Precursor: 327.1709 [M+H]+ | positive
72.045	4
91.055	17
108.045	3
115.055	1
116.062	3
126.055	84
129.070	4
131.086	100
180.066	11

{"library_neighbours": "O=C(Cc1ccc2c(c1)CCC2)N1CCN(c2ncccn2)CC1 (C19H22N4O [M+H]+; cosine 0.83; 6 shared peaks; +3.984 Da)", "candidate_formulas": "C10H24FN6O3P (+1.4 ppm), C19H22N2O3 (+1.8 ppm), C18H27ClO3 (-3.8 ppm), C14H31ClN2S2 (+5.8 ppm); 38 CHNOPSFCl formulas within 10 ppm", "formula": "C19H22N2O3", "fragments": "131.086 C10H11+; 126.055 C6H8NO2+; 91.055 C7H7+", "groups": "amide; benzene ring; pyridine", "smiles": "Cc1cc(O)cc(=O)n1CCC(=O)NC1c2ccccc2CC1C", "instrument": "Bruker timsTOF Pro 2", "collision_energy": "40 eV", "ccs": "183.3"}
